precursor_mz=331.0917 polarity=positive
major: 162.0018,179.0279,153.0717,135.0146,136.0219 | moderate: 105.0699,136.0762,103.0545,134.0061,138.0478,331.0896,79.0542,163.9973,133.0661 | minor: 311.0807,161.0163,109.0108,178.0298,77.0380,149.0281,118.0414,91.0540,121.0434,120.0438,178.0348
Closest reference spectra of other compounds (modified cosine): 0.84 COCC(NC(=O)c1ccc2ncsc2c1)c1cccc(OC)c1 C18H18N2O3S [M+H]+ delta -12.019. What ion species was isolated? [M+H]+. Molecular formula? C17H15FN2O2S. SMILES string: COc1cccc(C(CF)NC(=O)c2ccc3ncsc3c2)c1. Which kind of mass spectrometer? Bruker timsTOF Pro 2. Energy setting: 40 eV. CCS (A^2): 188.5.
